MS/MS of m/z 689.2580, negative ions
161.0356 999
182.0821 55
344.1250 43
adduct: [2M-H]-
formula: C17H19N3O5
fragments: 344.1250 C17H18N3O5-; 182.0821 C9H12NO3-; 161.0356 C8H5N2O2-
smiles: O=C(O)CC1CCCN1C(=O)CCn1c(=O)[nH]c(=O)c2ccccc21
instrument: Bruker timsTOF Pro 2
collision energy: 40 eV
ccs: 242.9
